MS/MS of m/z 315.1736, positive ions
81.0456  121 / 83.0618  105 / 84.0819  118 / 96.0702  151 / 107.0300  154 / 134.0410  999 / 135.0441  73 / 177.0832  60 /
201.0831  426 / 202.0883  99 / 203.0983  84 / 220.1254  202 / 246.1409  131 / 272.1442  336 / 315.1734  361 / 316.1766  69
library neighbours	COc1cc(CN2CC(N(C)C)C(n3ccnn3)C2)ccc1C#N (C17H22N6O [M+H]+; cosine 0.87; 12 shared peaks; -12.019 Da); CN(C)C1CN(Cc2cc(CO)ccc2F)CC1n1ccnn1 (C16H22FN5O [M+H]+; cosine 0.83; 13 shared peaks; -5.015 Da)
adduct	[M+H]+
formula	C16H19FN6
precursor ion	C16H20FN6+
fragments	272.1442 C15H17FN4+; 246.1409 C14H17FN3+; 220.1254 C12H15FN3+; 201.0831 C12H10FN2+; 134.0410 C8H5FN+; 107.0300 C7H4F+; 84.0819 C5H10N+; 81.0456 C4H5N2+
groups	tertiary amine; nitrile; benzene ring; pyrrolidine; aryl fluoride
smiles	CN(C)C1CN(Cc2ccc(C#N)cc2F)CC1n1ccnn1
instrument	Bruker timsTOF Pro 2
collision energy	20/40/60 eV combined
ccs	177.5
